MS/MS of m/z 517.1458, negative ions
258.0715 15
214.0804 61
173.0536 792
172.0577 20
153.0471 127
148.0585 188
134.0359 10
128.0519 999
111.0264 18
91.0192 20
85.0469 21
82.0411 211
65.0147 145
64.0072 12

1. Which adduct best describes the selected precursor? [2M-H]-
2. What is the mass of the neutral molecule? 259.0768
3. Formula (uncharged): C10H11F2N3O3
4. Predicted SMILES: OC(=O)c1cc(NC(=O)CC2CC(F)(F)C2)n[nH]1
5. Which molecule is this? 3-[2-(3,3-difluorocyclobutyl)acetamido]-1H-pyrazole-5-carboxylic acid
6. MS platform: Bruker timsTOF Pro 2
7. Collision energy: 60 eV
8. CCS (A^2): 227.8
